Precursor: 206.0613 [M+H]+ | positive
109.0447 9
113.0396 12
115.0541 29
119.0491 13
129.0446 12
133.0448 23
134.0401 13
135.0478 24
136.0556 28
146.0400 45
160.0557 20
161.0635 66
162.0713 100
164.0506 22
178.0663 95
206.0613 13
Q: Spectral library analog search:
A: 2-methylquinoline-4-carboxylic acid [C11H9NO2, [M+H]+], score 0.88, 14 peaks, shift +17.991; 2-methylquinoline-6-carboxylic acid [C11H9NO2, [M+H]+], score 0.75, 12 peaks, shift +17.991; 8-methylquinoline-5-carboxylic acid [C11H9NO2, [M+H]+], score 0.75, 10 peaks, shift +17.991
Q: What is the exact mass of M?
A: 205.0539
Q: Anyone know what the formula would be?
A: C11H8FNO2
Q: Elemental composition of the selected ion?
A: C11H9FNO2+
Q: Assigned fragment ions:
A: 178.0663 C10H9FNO+, 164.0506 C9H7FNO+, 162.0713 C10H9FN+, 161.0635 C10H8FN+, 146.0400 C9H5FN+
Q: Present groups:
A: carboxylic acid; benzene ring; pyridine; aryl fluoride
Q: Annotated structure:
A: Cc1cc(C(=O)O)c2ccc(F)cc2n1
Q: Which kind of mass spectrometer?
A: Orbitrap ID-X
Q: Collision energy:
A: NCE 60%
